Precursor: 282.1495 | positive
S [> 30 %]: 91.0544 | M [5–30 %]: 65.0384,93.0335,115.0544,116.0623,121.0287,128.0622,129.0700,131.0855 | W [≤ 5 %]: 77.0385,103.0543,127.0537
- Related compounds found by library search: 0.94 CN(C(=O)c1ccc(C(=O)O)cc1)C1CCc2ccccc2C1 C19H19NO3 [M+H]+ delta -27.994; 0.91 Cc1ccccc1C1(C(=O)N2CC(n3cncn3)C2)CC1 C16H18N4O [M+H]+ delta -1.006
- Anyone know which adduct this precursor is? [M+H]+
- Formula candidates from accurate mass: C11H19N7S (-0.1 ppm), C18H19NO2 (+2.3 ppm), C8H17F2N7O2 (+3.7 ppm), C8H20FN7OS (-4.2 ppm); 17 CHNOPSFCl formulas within 10 ppm
- Which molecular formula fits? C18H19NO2
- Are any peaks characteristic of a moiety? 91.0544 = benzyl/tropylium; 77.0385 = phenyl
- Structure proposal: CN(C(=O)c1ccccc1O)C1CCc2ccccc2C1
- Give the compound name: 2-hydroxy-N-methyl-N-(1,2,3,4-tetrahydronaphthalen-2-yl)benzamide
- Instrument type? Bruker timsTOF Pro 2
- CE: 60 eV
- CCS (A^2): 167.1
